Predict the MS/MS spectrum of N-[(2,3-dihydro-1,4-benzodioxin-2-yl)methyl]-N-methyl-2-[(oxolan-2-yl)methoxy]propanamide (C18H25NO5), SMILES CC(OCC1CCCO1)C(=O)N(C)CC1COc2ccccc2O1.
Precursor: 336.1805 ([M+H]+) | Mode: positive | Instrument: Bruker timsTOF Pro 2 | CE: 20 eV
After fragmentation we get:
strong (>30%): 85.0649 [C5H9O+] 180.1027 [C10H14NO2+] 336.1813 [C18H26NO5+]
medium (5-30%): 129.0916 [C7H13O2+] 234.1129 [C13H16NO3+] 252.1237 [C13H18NO4+]
weak (<5%): 67.0543 [C5H7+] 178.0865 [C10H12NO2+] 206.1181 [C12H16NO2+]
